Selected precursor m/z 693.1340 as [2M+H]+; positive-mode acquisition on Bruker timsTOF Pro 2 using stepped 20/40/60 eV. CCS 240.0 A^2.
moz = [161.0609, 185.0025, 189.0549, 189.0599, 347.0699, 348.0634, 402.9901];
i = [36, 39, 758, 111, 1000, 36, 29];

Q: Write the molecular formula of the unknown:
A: C16H14N2O5S
Q: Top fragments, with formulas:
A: 347.0699 C16H15N2O5S+, 189.0549 C11H9O3+, 185.0025 C6H5N2O3S+
Q: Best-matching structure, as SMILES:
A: c1ccc2c(c1OC)OCC(C(=O)NCc1nc(C(=O)O)cs1)=C2
